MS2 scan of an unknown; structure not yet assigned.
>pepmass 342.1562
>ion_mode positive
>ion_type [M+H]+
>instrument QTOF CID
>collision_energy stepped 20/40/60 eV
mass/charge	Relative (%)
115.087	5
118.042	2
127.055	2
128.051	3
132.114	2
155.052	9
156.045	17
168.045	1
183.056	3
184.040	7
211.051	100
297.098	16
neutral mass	341.1488
formula	C17H19N5O3
groups	amide; urea; benzene ring; furan; pyrazole
smiles	CN(C)C(=O)NCCNC(=O)c1c[nH]nc1-c1cc2ccccc2o1
name	3-(1-benzofuran-2-yl)-N-{2-[(dimethylcarbamoyl)amino]ethyl}-1H-pyrazole-4-carboxamide
